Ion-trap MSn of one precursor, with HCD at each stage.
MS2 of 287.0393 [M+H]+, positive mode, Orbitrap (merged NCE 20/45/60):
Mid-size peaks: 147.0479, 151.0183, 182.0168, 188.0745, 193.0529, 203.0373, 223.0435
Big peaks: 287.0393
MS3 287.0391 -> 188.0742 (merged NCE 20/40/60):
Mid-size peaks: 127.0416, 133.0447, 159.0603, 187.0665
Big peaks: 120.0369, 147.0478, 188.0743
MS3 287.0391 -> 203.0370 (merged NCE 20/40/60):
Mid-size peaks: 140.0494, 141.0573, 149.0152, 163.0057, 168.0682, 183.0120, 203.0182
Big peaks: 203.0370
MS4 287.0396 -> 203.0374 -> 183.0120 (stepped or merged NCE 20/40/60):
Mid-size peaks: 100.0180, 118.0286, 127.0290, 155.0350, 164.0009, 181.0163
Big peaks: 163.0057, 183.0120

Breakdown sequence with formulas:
C12H10ClF2N2O2+ -(CHClFO2)-> C11H9FN2+
C12H10ClF2N2O2+ -(CH2F2O2)-> C11H8ClN2+
Which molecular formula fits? C12H9ClF2N2O2. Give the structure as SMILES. n1c(C)c(C(=O)O)c(C(F)F)n1-c1ccccc1Cl.
